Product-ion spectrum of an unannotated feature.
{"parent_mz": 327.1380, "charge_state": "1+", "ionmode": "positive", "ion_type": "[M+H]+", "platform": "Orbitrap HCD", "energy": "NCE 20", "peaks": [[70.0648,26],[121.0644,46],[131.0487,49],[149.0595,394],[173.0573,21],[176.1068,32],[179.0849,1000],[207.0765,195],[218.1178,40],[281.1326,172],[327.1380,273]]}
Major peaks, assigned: 281.1326 C14H21N2O2S+; 218.1178 C13H16NO2+; 179.0849 C6H15N2O2S+; 176.1068 C11H14NO+; 149.0595 C9H9O2+; 131.0487 C9H7O+; 121.0644 C8H9O+. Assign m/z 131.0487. C9H7O+. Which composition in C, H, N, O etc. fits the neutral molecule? C15H22N2O4S. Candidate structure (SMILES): CCNS(=O)(=O)C1CCN(C(C(=O)O)c2ccccc2C)C1.
